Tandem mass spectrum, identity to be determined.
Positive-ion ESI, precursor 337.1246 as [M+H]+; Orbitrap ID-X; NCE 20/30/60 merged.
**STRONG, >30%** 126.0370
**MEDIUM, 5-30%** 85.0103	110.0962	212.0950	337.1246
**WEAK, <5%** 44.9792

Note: [M+H]+ assumed; M = 337.1246 - 1.0073 = 336.1173 Da.
Of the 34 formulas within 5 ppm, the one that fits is C16H21ClN4S (-0.7 ppm, RDBE 8).
Peak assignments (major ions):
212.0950 C10H15ClN3+, loss of C6H7NS
126.0370 C6H8NS+, loss of C10H14ClN3
110.0962 C7H12N+, loss of C9H10ClN3S
Substructures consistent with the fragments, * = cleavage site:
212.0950 *N1C2CCC1CC(n1cc(Cl)cn1)C2
126.0370 *Cc1sc(C)nc1C
110.0962 *C1CC2CCC(C1)N2*
The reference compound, Cc1nc(C)c(CN2C3CCC2CC(n2cc(Cl)cn2)C3)s1, has the formula C16H21ClN4S.
